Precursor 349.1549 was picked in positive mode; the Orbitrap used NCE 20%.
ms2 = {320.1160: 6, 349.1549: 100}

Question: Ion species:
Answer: [M+H]+
Question: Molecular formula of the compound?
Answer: C21H20N2O3
Question: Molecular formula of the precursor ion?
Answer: C21H21N2O3+
Question: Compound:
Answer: EMI56
Question: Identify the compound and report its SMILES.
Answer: CCN(CC)c1cc2oc(=O)c(-c3nc4ccccc4o3)cc2cc1C
